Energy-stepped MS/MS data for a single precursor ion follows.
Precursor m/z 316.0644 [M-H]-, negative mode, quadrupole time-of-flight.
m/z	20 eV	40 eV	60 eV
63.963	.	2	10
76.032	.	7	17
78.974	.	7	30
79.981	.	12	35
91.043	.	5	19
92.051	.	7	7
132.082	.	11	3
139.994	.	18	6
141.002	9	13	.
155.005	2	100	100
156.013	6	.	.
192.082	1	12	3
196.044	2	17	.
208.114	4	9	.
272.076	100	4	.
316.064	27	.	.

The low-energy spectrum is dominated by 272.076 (C15H14NO2S-), the high-energy spectrum by 155.005 (C6H5NO2S-).
Q: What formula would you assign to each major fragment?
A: 272.076 C15H14NO2S-; 196.044 C9H10NO2S-; 155.005 C6H5NO2S-; 141.002 C6H5O2S-; 139.994 C6H4O2S-; 132.082 C9H10N-; 79.981 H2NO2S-; 78.974 HNO2S-
Q: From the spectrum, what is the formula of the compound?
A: C16H15NO4S
Q: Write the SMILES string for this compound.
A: O=C(O)c1ccc(S(=O)(=O)NCC2Cc3ccccc32)cc1
